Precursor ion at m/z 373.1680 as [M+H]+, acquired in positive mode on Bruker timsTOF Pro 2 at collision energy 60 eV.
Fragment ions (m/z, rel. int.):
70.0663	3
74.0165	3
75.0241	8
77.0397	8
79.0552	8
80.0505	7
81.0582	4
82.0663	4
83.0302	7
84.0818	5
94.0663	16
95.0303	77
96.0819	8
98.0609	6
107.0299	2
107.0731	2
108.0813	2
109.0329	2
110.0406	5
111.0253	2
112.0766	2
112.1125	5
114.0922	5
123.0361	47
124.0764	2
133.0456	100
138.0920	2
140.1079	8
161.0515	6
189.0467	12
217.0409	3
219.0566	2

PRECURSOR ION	C19H22FN4O3+
FORMULA	C19H21FN4O3
GROUPS	amide, tertiary amine, benzene ring, morpholine, aryl fluoride
SMILES	O=C(NCC1CN(C2CC2)CCO1)c1ccc(=O)n(-c2ccccc2F)n1
